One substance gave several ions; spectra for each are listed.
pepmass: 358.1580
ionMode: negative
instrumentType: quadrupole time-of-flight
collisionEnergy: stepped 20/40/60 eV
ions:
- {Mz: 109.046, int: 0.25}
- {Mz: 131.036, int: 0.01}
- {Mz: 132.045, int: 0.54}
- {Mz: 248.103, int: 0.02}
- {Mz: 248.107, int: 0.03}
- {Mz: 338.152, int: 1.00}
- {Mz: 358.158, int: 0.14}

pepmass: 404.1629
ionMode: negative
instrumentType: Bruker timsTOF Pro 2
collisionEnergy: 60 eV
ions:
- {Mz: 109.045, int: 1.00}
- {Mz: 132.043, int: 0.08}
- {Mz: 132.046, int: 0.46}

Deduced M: 359.1653 from 358.1580 as [M-H]-, 359.1647 from 404.1629 as [M+HCOO]-.
Formula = C19H22FN3O3
Fragments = from the [M-H]- precursor, 338.152 C19H20N3O3-, 132.045 C8H6NO-, 109.046 C7H6F-
Smiles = O=C(Cc1ccccc1F)NCC1CC(c2nc(C3CC3)no2)CC1O
